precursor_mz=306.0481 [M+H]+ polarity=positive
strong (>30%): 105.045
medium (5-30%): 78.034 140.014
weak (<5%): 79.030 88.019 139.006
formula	C11H13ClFN3O2S
groups	aniline nitrogen; sulfonamide; benzene ring; pyrazole; aryl chloride
smiles	O=S(=O)(CCCCF)Nc1ccc2[nH]ncc2c1Cl
name	N-(4-chloro-1H-indazol-5-yl)-4-fluorobutane-1-sulfonamide
instrument	Bruker timsTOF Pro 2
collision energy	60 eV
ccs	172.4
